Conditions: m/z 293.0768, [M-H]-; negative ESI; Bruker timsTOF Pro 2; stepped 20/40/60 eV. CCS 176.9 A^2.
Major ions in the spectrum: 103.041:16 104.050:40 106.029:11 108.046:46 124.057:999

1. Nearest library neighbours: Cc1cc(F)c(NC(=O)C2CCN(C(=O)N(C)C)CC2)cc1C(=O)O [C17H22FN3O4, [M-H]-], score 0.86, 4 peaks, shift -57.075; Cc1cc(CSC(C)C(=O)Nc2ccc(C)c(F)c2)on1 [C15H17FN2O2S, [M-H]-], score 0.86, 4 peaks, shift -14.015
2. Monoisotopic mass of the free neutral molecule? 294.0838
3. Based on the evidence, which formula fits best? C14H15FN2O2S
4. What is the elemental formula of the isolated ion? C14H14FN2O2S-
5. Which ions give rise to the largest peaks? 124.057 C7H7FN-; 104.050 C7H6N-
6. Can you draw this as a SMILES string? Cc1cc(CSCC(=O)Nc2ccc(C)c(F)c2)on1
7. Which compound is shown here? N-(3-fluoro-4-methylphenyl)-2-{[(3-methyl-1,2-oxazol-5-yl)methyl]sulfanyl}acetamide
